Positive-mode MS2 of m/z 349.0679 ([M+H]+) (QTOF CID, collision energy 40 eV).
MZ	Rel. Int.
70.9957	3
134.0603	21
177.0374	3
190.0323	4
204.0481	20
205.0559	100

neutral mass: 348.0602
candidate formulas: C8H18ClFN6O2S2 (+0.3 ppm), C16H16N2O3S2 (+1.1 ppm), C15H18ClFO4S (+2.3 ppm), C7H13F5N2O8 (+4.1 ppm), C11H11ClF6N4 (+8.6 ppm); 125 CHNOPSFCl formulas within 10 ppm
formula: C16H16N2O3S2
fragments: 205.0559 C11H11NOS+, 204.0481 C11H10NOS+, 190.0323 C10H8NOS+
name: 5-({[2-(4-methoxyphenyl)-1,3-thiazol-4-yl]methanesulfinyl}methyl)-3-methyl-1,2-oxazole
smiles: COc1ccc(-c2nc(CS(=O)Cc3cc(C)no3)cs2)cc1
